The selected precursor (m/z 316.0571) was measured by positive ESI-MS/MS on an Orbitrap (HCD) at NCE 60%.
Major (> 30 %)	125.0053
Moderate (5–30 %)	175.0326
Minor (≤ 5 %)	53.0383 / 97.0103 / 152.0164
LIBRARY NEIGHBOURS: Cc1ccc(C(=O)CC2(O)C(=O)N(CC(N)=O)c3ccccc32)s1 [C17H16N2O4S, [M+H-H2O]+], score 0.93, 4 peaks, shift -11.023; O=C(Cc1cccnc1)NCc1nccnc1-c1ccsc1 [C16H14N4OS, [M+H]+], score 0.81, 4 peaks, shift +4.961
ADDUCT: [M+H]+
NEUTRAL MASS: 315.0500
CANDIDATE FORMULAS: C15H13N3OS2 (-0.6 ppm), C12H14NO7P (-3.1 ppm), C10H13F4N3S2 (+3.6 ppm), C15H7F6N (+4.9 ppm); 37 CHNOPSFCl formulas within 5 ppm
FORMULA: C15H13N3OS2
SMILES: c1cnc(-c2ccsc2)c(CNC(=O)c2ccc(C)s2)n1
